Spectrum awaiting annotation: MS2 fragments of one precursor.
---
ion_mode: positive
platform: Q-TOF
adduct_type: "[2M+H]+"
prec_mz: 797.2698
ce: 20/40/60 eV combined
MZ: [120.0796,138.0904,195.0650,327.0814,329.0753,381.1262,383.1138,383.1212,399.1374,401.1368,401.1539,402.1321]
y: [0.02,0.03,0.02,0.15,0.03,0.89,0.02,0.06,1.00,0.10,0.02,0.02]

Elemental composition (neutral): C21H22N2O4S. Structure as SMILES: O=C(Nc1ccccc1)c1ccc(S(=O)(=O)N2CC3CC4CC3C2C4O)cc1.
